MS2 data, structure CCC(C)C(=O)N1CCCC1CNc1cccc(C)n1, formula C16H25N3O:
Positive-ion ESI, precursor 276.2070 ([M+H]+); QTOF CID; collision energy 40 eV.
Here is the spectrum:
mz,intensity,formula
258.196,6,C16H24N3+
192.150,6,C11H18N3+
175.123,3,C11H15N2+
168.139,100,C10H18NO+
139.099,2,C8H13NO+
121.076,3,C7H9N2+
109.076,15,C6H9N2+
84.081,60,C5H10N+
Ion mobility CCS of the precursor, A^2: 165.1
